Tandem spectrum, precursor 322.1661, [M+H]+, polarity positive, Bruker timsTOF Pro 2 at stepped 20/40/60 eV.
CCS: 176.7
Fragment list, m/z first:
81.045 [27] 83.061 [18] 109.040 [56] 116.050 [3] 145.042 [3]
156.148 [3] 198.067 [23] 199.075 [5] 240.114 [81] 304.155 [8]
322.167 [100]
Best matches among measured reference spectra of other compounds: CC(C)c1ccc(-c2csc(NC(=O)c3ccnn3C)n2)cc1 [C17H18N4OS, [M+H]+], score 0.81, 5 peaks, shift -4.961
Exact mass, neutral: 321.1590
Candidate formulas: C14H24FNO6 (+0.2 ppm), C18H19N5O (-0.4 ppm), C10H21ClFN9 (-1.3 ppm), C18H24FNOS (+8.0 ppm); 26 CHNOPSFCl formulas within 10 ppm
Elemental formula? C18H19N5O
List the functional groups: amide; benzene ring; imidazole
In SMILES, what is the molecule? Cn1cncc1C(=O)Nc1ccccc1-c1ncc2n1CCCC2
Record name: N-(2-{5H,6H,7H,8H-imidazo[1,5-a]pyridin-3-yl}phenyl)-1-methyl-1H-imidazole-5-carboxamide
